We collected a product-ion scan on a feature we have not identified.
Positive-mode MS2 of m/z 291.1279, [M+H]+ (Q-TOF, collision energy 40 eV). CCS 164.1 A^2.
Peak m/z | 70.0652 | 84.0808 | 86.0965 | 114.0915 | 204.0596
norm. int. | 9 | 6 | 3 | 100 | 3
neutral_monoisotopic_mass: 290.1201. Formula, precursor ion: C14H19N4OS+. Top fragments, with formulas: 204.0596 C10H10N3S+; 114.0915 C6H12NO+; 84.0808 C5H10N+; 70.0652 C4H8N+. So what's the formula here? C14H18N4OS. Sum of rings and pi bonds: 8. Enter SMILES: c1ccc(-n2cnc(SCCN3CCOCC3)n2)cc1.
